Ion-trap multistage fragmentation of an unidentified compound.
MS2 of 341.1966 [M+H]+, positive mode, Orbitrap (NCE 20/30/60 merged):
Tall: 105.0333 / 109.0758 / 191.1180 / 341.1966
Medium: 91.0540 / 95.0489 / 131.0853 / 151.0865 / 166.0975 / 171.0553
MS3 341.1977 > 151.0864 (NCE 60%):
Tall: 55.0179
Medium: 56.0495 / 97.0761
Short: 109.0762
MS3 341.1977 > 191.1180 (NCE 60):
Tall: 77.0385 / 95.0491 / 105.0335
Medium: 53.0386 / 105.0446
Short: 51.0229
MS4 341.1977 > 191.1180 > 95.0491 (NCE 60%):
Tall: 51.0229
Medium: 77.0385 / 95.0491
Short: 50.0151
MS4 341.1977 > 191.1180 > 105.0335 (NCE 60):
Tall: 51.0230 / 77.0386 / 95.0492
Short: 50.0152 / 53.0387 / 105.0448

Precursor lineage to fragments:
C19H25N4O2+ -(C11H14N2O)-> C8H11N2O+
C19H25N4O2+ -(C8H10N2O)-> C11H15N2O+ -(C5H8N2)-> C6H7O+
C19H25N4O2+ -(C8H10N2O)-> C11H15N2O+ -(C4H10N2)-> C7H5O+
{"formula": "C19H24N4O2", "smiles": "Cc1c(CCC(=O)N2CCN(C(=O)c3ccccc3)CC2)cnn1C", "name": "1-(4-benzoylpiperazin-1-yl)-3-(1,5-dimethyl-1H-pyrazol-4-yl)propan-1-one"}
